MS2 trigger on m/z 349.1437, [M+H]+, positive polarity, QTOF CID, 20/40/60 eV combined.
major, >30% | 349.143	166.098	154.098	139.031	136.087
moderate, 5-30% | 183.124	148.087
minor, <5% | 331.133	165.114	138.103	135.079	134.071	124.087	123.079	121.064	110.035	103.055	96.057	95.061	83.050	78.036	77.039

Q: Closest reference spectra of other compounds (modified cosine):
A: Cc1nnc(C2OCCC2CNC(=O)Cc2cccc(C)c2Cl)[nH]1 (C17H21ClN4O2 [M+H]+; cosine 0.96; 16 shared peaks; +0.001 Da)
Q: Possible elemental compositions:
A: C15H20N6O2S (-1.2 ppm), C17H21ClN4O2 (+3.2 ppm), C17H20F4O3 (+4.5 ppm), C8H20F3N8O2P (-10.0 ppm); 82 CHNOPSFCl formulas within 10 ppm
Q: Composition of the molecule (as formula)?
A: C17H21ClN4O2
Q: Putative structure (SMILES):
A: Cc1nnc(C2OCCC2CNC(=O)Cc2c(C)cccc2Cl)[nH]1
